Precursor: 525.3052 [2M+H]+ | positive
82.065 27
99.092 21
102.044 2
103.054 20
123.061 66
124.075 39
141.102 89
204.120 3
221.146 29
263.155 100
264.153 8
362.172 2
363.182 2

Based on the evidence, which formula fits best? C15H19FN2O. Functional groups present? lactam; secondary amine; benzene ring; aryl fluoride. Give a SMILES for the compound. CC(NC1CC(=O)N(C2CC2)C1)c1cccc(F)c1. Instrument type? Bruker timsTOF Pro 2. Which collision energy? 20/40/60 eV combined. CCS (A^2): 221.9.
